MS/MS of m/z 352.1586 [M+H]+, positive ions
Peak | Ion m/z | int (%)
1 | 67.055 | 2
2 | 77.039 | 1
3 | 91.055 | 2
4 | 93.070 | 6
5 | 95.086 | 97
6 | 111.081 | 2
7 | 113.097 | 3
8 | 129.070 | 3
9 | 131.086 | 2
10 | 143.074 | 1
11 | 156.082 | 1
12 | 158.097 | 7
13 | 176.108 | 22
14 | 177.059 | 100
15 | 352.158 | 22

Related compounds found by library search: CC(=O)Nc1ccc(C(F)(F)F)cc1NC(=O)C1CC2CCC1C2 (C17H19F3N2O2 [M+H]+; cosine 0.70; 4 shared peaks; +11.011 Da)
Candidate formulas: C18H25NO4S (+2.5 ppm), C12H26N5O3PS (+5.5 ppm), C9H24F2N5O5P (+8.6 ppm), C14H27FN3O2PS (-9.2 ppm); 54 CHNOPSFCl formulas within 10 ppm
What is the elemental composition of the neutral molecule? C18H25NO4S
What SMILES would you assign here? O=S(=O)(CCC1CCCCO1)N1CCC2(C1)OCc1ccccc12
Which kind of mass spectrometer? Bruker timsTOF Pro 2
Which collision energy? stepped 20/40/60 eV
CCS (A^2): 178.1
